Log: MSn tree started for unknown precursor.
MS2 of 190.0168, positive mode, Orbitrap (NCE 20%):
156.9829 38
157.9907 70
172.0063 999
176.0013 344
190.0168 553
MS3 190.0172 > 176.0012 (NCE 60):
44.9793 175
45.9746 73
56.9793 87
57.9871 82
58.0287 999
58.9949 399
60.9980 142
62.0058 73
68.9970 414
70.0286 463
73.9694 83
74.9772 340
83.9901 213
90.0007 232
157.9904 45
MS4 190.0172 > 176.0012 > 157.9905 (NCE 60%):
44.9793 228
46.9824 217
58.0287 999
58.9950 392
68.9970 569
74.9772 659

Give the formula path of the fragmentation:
C6H8NO4S+ -(CH2)-> C5H6NO4S+ -(H2O)-> C5H4NO3S+
Q: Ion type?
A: [M+H]+
Q: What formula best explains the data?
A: C6H7NO4S
Q: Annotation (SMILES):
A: s1nc(OC)c(C(=O)O)c1OC
